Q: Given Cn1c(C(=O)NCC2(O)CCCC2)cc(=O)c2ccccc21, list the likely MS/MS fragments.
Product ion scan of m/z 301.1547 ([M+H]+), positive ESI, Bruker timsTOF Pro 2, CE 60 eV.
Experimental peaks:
# +++ (above 30% of base peak)
160.0756 [C10H10NO+],159.0682 [C10H9NO+],145.0521 [C9H7NO+],144.0446 [C9H6NO+],130.0655 [C9H8N+],117.0576 [C8H7N+]
# ++ (5-30%)
171.0556 [C10H7N2O+],158.0605 [C10H8NO+],116.0504 [C8H6N+],91.0547,89.0388,77.0391 [C6H5+]
